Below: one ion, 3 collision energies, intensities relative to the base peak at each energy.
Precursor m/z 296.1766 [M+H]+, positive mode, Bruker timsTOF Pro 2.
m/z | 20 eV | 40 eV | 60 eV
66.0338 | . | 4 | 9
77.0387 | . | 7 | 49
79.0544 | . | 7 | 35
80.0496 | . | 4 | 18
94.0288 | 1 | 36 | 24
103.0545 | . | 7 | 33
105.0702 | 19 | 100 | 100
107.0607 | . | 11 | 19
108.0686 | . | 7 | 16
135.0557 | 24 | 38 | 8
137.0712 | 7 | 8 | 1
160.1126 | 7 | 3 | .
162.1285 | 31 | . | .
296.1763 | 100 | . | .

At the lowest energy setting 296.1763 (C18H22N3O+) is the base peak; at the highest, 105.0702 (C8H9+) is.
formula	C18H21N3O
smiles	Cc1cccc(CN(C(=O)c2cnc(C)nc2C)C2CC2)c1
name	N-cyclopropyl-2,4-dimethyl-N-[(3-methylphenyl)methyl]pyrimidine-5-carboxamide
